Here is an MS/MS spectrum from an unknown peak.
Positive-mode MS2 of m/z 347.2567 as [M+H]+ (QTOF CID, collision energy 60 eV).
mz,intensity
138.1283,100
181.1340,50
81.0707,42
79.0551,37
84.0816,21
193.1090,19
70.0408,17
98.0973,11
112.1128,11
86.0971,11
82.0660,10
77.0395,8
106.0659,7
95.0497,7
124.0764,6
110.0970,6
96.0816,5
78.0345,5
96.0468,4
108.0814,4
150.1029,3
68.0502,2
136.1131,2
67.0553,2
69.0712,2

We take [M+H]+, so the intact neutral weighs 347.2567 - 1.0073 = 346.2494 Da.
Accurate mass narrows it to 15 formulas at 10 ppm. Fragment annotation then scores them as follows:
C15H31FN6O2 +0.5 ppm, 87%
C18H30N6O +3.8 ppm, 98%
C15H34N6OS -5.9 ppm, 88%
Fragment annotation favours C18H30N6O, with a +3.8 ppm error and RDBE of 7.
Diagnostic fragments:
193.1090 C9H13N4O+, loss of C9H18N2
181.1340 C10H17N2O+, loss of C8H14N4
138.1283 C9H16N+, loss of C9H15N5O
84.0816 C5H10N+, loss of C13H21N5O; tetrahydropyridinium (piperidine type)
81.0707 C6H9+, loss of C12H22N6O
79.0551 C6H7+, loss of C12H24N6O
70.0408 C2H4N3+, loss of C16H27N3O
Parts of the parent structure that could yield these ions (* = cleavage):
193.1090 *C(=O)N1CCC(Cn2cncn2)CC1
181.1340 *C(=O)NC1CC(N2CCCCC2)C1
138.1283 *C1CC(N2CCCCC2)C1
84.0816 *N1CCCCC1
What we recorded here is N-[3-(piperidin-1-yl)cyclobutyl]-4-[(1H-1,2,4-triazol-1-yl)methyl]piperidine-1-carboxamide, with formula C18H30N6O and SMILES O=C(NC1CC(N2CCCCC2)C1)N1CCC(Cn2cncn2)CC1.
